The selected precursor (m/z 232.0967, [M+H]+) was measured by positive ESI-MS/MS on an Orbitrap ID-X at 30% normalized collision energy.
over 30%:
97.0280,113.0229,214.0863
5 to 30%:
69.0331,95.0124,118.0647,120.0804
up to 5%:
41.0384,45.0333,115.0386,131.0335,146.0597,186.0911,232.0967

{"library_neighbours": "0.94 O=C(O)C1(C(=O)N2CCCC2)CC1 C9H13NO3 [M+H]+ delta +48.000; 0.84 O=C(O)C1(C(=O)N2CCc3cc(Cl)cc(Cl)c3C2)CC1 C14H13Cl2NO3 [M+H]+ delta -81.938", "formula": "C13H13NO3", "precursor_ion": "C13H14NO3+", "rdbe": "8", "smiles": "O=C(O)C1(C(=O)N2Cc3ccccc3C2)CC1"}
